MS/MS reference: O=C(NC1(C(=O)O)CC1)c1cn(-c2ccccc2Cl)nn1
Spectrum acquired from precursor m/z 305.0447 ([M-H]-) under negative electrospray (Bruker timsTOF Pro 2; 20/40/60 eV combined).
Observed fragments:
mass/charge	80.050	82.030	90.035	100.040	106.029	110.024	114.036	116.051	124.041	150.011	150.021	151.008	169.077	197.072	205.017	233.048	305.045
INTENSITY	11	2	4	13	4	12	3	3	52	42	10	3	4	14	10	100	7
ann	-	C4H4NO-	-	C4H6NO2-	-	C5H4NO2-	-	-	-	-	-	-	-	-	-	-	C13H10ClN4O3-
Ion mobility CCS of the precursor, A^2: 169.9
